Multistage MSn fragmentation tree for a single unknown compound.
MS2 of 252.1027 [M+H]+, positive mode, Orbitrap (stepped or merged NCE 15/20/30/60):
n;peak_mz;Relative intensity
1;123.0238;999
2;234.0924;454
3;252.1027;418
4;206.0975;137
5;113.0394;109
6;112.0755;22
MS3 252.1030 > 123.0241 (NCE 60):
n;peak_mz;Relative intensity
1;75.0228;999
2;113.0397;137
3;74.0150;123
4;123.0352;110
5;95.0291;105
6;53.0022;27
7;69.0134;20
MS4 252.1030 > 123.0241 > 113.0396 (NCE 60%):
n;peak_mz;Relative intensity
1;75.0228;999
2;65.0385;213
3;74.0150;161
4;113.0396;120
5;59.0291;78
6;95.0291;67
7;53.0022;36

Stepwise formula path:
C13H15FNO3+ -(C6H11NO2)-> C7H4FO+
Question: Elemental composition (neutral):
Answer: C13H14FNO3
Question: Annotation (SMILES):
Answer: C1CCN(C(=O)c2ccccc2F)CC1C(=O)O
